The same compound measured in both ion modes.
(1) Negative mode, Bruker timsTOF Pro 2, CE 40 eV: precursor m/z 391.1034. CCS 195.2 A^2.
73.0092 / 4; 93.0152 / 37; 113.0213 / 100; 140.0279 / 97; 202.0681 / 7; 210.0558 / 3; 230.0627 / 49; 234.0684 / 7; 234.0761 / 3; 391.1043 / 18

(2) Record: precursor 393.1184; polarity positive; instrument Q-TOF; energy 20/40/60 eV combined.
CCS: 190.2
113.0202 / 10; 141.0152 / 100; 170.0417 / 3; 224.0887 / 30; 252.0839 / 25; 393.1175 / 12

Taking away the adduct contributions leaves 392.1107 from 391.1034 as [M-H]-; 392.1111 from 393.1184 as [M+H]+.
{"formula": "C20H19ClF2N2O2", "fragments": "from the [M-H]- precursor, 234.0761 C13H10F2NO-, 234.0684 C13H13ClNO-, 230.0627 C13H9FNO2-, 210.0558 C13H8NO2-, 113.0213 C6H3F2-", "smiles": "Cc1c(Cl)cccc1NC(=O)C1CCN(C(=O)c2ccc(F)cc2F)CC1"}
